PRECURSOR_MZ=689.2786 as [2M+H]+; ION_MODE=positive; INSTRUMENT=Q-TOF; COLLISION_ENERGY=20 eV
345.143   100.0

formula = C16H19F3N2O3
